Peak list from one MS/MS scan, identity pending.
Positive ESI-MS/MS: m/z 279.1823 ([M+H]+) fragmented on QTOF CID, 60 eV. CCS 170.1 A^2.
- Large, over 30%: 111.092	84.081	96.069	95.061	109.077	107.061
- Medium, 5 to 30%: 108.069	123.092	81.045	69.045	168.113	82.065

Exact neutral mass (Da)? 278.1743
Which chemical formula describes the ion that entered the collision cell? C14H23N4O2+
The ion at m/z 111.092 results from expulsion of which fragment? C8H12N2O2
Formula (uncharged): C14H22N4O2
Sum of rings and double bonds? 6
Top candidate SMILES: O=C(Cn1ccnc1C(C)C)NC1CCCCNC1=O
